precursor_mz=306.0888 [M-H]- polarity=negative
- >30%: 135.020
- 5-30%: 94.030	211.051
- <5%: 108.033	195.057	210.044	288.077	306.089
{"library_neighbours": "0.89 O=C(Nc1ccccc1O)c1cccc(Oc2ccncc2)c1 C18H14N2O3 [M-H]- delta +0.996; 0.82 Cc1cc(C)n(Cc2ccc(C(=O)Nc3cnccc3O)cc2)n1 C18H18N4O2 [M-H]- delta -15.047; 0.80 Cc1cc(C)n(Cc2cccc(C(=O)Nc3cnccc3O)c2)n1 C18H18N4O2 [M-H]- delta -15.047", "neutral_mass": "307.0957", "candidate_formulas": "C17H13N3O3 (+1.3 ppm), C15H18NO4P (-4.1 ppm), C7H20ClFN5O3P (-5.1 ppm), C17H16ClF2N (+7.0 ppm), C14H17N3O3S (-9.7 ppm); 49 CHNOPSFCl formulas within 10 ppm", "formula": "C17H13N3O3", "fragments": "211.051 C12H7N2O2-; 135.020 C6H3N2O2-; 108.033 C5H4N2O-; 94.030 C5H4NO-", "rdbe": "13", "smiles": "O=C(Nc1cnccc1O)c1ccc(Oc2cccnc2)cc1", "instrument": "Bruker timsTOF Pro 2", "collision_energy": "40 eV", "ccs": "176.2"}
